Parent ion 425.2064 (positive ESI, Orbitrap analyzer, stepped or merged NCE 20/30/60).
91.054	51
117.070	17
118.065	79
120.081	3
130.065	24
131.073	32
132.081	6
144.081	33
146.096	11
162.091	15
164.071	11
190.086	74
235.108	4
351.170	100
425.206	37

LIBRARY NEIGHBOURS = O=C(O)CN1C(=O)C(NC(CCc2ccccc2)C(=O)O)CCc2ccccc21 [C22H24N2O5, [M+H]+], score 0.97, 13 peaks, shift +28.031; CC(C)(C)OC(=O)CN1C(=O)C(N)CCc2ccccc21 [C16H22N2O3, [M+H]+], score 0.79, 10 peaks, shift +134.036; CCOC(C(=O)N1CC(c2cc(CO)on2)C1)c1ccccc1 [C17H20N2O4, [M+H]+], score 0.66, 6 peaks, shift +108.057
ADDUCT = [M+H]+
FORMULA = C24H28N2O5
FRAGMENTS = 351.170 C21H23N2O3+; 190.086 C11H12NO2+; 118.065 C8H8N+
CLASS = Amino acids, peptides, and analogues
NAME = benazepril
SMILES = CCOC(=O)C(CCc1ccccc1)NC1CCc2ccccc2N(CC(=O)O)C1=O
